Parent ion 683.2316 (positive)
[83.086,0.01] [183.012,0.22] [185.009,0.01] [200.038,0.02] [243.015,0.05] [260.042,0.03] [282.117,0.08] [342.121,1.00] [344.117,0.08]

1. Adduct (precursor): [2M+H]+
2. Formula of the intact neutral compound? C16H23NO3S2
3. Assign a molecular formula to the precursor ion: C32H47N2O6S4+
4. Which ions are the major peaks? 342.121 C16H24NO3S2+, 282.117 C14H20NO3S+, 183.012 C8H7O3S+
5. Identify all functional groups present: amide, sulfone, thioether, benzene ring
6. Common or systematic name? 2,2-diethyl-4-(4-methanesulfonylbenzoyl)thiomorpholine
7. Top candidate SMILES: CCC1(CC)CN(C(=O)c2ccc(S(C)(=O)=O)cc2)CCS1
8. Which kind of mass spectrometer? Bruker timsTOF Pro 2
9. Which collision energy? 20/40/60 eV combined
10. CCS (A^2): 254.4
